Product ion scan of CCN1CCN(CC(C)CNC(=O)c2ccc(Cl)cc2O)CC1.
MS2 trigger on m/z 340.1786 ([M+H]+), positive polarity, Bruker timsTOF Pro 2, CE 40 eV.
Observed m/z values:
72.0808:6 84.0807:3 115.1233:5 127.1234:12 154.9901:100 169.1706:24 184.0167:3 186.1970:16 226.0637:24
Ion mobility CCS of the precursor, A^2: 183.0
